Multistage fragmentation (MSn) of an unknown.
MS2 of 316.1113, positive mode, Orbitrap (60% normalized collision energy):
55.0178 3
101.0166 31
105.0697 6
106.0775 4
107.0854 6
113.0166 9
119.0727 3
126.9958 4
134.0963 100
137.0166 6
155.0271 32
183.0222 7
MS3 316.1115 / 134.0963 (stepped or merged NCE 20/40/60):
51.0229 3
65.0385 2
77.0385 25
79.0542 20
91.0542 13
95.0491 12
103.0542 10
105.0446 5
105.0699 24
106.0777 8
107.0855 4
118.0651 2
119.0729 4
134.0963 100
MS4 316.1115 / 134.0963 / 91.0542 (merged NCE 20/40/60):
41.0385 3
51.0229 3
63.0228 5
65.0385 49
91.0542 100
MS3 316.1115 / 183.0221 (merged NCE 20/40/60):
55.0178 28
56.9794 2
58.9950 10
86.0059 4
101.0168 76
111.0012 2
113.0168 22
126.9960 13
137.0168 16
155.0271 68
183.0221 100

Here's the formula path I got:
C16H18N3O2S+, minus C7H6N2O2S gives C9H12N+, minus C2H5N gives C7H7+
C16H18N3O2S+, minus C9H11N gives C7H7N2O2S+
Question: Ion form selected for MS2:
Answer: [M+H]+
Question: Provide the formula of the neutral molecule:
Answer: C16H17N3O2S
Question: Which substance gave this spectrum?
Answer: 1-(3,5-dimethylphenyl)-5-oxo-N-(1,3-thiazol-2-yl)pyrrolidine-3-carboxamide
Question: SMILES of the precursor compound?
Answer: Cc1cc(C)cc(N2CC(C(=O)Nc3nccs3)CC2=O)c1
